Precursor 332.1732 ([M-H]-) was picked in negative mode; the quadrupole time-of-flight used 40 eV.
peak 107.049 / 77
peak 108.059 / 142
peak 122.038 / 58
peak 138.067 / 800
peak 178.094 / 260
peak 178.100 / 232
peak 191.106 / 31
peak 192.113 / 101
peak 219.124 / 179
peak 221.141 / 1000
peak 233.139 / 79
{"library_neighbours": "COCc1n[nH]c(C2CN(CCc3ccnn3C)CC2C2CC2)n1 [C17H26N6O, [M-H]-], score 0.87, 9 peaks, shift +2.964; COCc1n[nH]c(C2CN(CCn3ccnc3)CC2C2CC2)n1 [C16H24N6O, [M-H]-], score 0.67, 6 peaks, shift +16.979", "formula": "C16H23N5O3", "fragments": "233.139 C12H17N4O-, 221.141 C11H17N4O-, 219.124 C11H15N4O-, 192.113 C10H14N3O-, 178.100 C9H12N3O-, 138.067 C6H8N3O-, 122.038 C5H4N3O-", "smiles": "COCc1n[nH]c(C2CN(Cc3cc(OC)no3)CC2C2CC2)n1"}
